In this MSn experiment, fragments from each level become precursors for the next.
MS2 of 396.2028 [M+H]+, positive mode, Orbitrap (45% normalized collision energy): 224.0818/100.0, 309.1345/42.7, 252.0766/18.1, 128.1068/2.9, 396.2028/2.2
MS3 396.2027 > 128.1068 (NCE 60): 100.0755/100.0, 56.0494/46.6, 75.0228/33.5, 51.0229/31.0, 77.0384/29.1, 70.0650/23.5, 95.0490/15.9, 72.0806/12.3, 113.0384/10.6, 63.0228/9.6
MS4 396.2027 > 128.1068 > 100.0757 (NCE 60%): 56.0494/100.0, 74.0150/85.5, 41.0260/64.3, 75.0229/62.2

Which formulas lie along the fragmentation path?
C21H26N5O3+ -(C14H12N4O2)-> C7H14NO+ -(C2H4)-> C5H10NO+
Formula	C21H25N5O3
Smiles	c12cccnc1n(-c1ccccc1)c(=O)n2CC(=O)NCCCN1CCOCC1
Name	N-[3-(MORPHOLIN-4-YL)PROPYL]-2-{2-OXO-3-PHENYL-1H,2H,3H-IMIDAZO[4,5-B]PYRIDIN-1-YL}ACETAMIDE
